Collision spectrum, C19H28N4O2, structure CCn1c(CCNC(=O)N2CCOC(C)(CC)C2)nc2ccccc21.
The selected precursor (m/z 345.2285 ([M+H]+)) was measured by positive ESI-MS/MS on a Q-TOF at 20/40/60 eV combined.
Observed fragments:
strong (>30%): 216.114
medium (5-30%): 132.069 145.077 173.108
weak (<5%): 160.100 188.083 345.229
